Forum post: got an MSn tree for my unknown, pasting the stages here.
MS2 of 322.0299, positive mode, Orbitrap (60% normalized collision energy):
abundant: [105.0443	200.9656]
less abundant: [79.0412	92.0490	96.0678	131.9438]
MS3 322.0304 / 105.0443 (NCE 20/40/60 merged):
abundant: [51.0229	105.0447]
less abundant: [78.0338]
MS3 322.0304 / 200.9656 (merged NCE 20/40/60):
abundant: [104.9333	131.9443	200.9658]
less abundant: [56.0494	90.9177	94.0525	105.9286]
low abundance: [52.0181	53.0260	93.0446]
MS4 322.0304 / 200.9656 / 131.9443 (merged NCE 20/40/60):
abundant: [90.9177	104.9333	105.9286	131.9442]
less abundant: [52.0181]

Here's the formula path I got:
C12H13BrN5O+, minus C6H8BrN3O gives C6H5N2+
C12H13BrN5O+, minus C6H7N3 gives C6H6BrN2O+
1. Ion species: [M+H]+
2. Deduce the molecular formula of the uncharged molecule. C12H12BrN5O
3. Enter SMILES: Cc1nn(C)c(C(=O)NN=Cc2cccnc2)c1Br
